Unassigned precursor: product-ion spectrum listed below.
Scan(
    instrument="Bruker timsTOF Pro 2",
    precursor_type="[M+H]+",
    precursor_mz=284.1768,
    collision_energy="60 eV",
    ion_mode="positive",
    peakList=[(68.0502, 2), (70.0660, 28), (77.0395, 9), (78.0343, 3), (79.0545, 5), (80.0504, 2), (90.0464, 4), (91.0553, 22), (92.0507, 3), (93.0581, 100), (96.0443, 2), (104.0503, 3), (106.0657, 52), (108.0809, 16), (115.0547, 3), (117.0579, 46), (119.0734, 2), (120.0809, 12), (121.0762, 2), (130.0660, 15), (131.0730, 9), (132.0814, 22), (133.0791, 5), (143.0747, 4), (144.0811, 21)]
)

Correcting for [M+H]+, the parent compound comes out at 284.1768 - 1.0073 = 283.1695 Da.
14 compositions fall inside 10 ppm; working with C17H21N3O (+3.7 ppm; RDBE 9).
Key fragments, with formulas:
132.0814 C9H10N+, loss of C8H12N2O
117.0579 C8H7N+, loss of C9H15N2O
106.0657 C7H8N+, loss of C10H14N2O
93.0581 C6H7N+, loss of C11H15N2O
70.0660 C4H8N+, loss of C13H14N2O; pyrrolinium (proline/pyrrolidine immonium)
Each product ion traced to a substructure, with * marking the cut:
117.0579 *C(*)N(C)c1ccccc1
106.0657 *N(C)c1ccccc1
93.0581 *N(*)c1ccccc1
70.0660 *C1CCN(*)C1
Structure: CN(c1ccccc1)C1CCN(C(=O)CC2(C#N)CC2)C1 (C17H21N3O).
